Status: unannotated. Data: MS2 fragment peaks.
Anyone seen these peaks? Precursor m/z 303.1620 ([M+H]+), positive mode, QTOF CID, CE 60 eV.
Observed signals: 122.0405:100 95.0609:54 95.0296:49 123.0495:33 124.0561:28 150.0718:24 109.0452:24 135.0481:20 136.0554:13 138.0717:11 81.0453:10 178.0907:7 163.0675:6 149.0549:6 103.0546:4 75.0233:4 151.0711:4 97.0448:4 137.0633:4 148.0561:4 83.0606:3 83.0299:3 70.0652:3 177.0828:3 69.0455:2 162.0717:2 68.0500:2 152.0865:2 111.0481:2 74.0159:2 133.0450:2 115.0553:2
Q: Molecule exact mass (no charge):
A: 302.1543
Q: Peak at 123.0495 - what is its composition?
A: C7H6FN+
Q: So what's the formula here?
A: C16H19FN4O
Q: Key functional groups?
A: amide, aniline nitrogen, benzene ring, piperazine, imidazole, aryl fluoride
Q: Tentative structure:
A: Cc1nccn1CC(=O)N1CCN(c2ccc(F)cc2)CC1
